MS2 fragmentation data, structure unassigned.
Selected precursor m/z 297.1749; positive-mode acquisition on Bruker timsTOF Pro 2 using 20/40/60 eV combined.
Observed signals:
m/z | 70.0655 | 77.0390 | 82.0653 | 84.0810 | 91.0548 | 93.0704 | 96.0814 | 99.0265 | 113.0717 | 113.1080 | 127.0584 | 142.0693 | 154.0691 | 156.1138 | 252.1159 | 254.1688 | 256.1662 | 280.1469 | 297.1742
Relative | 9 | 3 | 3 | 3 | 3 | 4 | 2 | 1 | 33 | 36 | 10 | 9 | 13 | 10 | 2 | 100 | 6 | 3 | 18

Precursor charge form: [M+H]+. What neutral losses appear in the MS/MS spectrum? CHNO (isocyanic acid) to 254.1688. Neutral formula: C14H24N4OS. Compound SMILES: CC(C)(C)c1cnc(CN2CCCN(C(N)=O)CC2)s1.
